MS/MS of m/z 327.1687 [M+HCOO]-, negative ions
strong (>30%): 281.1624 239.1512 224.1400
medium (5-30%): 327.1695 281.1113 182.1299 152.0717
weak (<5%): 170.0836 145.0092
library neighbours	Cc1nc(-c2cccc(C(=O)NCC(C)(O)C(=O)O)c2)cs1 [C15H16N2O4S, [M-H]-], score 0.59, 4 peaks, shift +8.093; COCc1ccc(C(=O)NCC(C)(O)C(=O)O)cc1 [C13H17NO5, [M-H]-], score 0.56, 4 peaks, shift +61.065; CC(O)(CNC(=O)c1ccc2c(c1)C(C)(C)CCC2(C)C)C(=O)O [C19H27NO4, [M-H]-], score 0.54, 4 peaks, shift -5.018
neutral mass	282.1692
formula	C13H22N4O3
precursor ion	C14H23N4O5-
smiles	CNC(=O)NC1CN(C(=O)C2CCCN(C(C)=O)C2)C1
name	1-[1-(1-acetylpiperidine-3-carbonyl)azetidin-3-yl]-3-methylurea
instrument	Bruker timsTOF Pro 2
collision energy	20 eV
ccs	179.4
